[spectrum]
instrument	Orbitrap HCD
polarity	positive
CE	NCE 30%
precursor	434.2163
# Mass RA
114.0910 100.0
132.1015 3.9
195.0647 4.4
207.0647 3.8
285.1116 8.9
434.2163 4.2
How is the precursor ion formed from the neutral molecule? [M+H]+. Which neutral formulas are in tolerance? C16H34ClF2N5O2S (+0.1 ppm), C14H30F3N7O3S (+1.7 ppm), C23H31NO7 (-2.4 ppm); 56 CHNOPSFCl formulas within 5 ppm. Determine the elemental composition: C23H31NO7. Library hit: mycophenolate mofetil. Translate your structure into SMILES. N1(CCOC(=O)CCC(C)=CCc2c(O)c3c(c(C)c2OC)COC3=O)CCOCC1.
